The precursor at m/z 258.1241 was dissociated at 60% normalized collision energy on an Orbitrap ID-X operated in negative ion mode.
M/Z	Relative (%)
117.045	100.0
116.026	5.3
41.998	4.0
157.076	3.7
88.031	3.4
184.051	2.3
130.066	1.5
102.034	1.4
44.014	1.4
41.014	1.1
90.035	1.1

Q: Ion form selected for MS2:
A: [M-H]-
Q: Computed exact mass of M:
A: 259.1321
Q: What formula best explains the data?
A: C14H17N3O2
Q: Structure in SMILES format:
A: CC1CN(C(=O)c2n[nH]c3ccccc23)CCCO1
